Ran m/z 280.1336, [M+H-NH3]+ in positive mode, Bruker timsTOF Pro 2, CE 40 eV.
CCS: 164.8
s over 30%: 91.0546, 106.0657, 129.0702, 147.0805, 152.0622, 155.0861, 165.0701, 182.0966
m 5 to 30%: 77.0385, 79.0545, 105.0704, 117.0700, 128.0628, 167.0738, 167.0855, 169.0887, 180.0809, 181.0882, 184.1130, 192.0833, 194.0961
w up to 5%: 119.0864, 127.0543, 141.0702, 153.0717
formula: C18H20N2O2
smiles: Cc1ccc(NC(=O)CCCc2ccccc2)cc1C(N)=O
name: 2-methyl-5-(4-phenylbutanamido)benzamide
